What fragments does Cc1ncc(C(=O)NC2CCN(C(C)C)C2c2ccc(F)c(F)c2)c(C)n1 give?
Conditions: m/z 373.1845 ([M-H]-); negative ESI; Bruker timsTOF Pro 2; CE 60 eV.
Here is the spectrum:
large [> 30 %]:
107.062 [C6H7N2-]; 113.021 [C6H3F2-]
medium [5–30 %]:
73.008 [C6H-]; 93.015 [C6H2F-]
small [≤ 5 %]:
178.046 [C10H6F2N-]; 179.055 [C10H7F2N-]
CCS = 191.6
